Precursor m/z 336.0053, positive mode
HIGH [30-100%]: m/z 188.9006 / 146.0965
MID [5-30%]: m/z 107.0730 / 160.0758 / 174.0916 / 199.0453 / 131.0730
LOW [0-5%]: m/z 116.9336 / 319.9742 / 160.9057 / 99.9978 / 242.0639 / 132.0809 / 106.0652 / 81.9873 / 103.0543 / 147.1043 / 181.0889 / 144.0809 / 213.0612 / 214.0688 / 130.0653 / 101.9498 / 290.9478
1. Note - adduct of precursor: [M+H]+
2. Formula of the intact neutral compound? C15H14BrNOS
3. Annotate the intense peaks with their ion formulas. 188.9006 C5H2BrOS+, 146.0965 C10H12N+, 107.0730 C7H9N+
4. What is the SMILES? CN(C)c1ccc(C=CC(=O)c2ccc(Br)s2)cc1
5. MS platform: Orbitrap ID-X
6. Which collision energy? NCE 60%
